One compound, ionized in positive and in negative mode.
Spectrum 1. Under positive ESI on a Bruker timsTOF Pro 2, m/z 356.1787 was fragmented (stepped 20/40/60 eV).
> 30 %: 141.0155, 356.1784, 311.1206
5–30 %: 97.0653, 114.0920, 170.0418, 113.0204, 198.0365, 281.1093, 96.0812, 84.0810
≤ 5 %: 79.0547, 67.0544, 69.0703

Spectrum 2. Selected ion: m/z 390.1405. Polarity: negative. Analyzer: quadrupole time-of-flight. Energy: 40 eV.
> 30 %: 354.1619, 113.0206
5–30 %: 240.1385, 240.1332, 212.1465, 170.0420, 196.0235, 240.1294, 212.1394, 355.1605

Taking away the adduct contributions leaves 355.1714 from 356.1787 as [M+H]+, 355.1711 from 390.1405 as [M+Cl]-.
{"formula": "C17H23F2N3O3", "fragments": "from the [M+H]+ precursor, 311.1206 C15H17F2N2O3+; 170.0418 C8H6F2NO+; 141.0155 C7H3F2O+; 114.0920 C6H12NO+; 97.0653 C6H9O+", "smiles": "CN(C)C1(CNC(=O)CNC(=O)c2cc(F)cc(F)c2)CCOCC1", "name": "2-[(3,5-difluorophenyl)formamido]-N-{[4-(dimethylamino)oxan-4-yl]methyl}acetamide"}
